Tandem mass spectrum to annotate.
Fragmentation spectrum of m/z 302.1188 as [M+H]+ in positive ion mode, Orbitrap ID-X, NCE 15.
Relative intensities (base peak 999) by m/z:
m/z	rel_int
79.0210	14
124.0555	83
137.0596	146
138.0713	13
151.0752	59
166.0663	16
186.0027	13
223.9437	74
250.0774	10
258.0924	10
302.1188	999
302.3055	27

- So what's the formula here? C17H16FNO3
- Structure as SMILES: COc1cccc2c1OC(C)C(=O)N(c1ccccc1F)C2
